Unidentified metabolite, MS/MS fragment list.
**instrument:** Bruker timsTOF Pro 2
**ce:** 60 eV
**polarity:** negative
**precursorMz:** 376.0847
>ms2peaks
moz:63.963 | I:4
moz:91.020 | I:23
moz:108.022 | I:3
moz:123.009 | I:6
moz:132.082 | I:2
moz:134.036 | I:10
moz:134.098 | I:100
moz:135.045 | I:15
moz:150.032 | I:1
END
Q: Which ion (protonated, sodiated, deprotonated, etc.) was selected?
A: [M-H]-
Q: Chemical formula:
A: C18H19NO6S
Q: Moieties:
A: carboxylic acid, aniline nitrogen, sulfonamide, benzene ring
Q: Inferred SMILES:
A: Cc1cc(C)cc(N(C)S(=O)(=O)c2cc3c(c(C(=O)O)c2)OCCO3)c1
